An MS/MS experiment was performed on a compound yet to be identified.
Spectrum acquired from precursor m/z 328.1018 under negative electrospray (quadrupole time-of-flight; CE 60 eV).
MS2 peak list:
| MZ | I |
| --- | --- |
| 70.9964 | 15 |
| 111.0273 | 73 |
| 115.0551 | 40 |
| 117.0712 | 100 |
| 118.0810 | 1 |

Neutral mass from [M-H]-: 328.1018 + 1.0073 = 329.1091 Da.
Of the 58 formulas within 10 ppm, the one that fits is C18H19NO3S (+1.6 ppm, RDBE 10).
Annotated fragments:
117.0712 C9H9-, loss of C9H9NO3S
115.0551 C9H7-, loss of C9H11NO3S
111.0273 C6H7S-, loss of C12H11NO3
Assign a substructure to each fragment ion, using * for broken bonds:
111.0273 *c1cc(C)c(C)s1
Candidate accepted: Cc1cc(C(=O)N2CC(C(=O)O)C(c3ccccc3)C2)sc1C, C18H19NO3S.
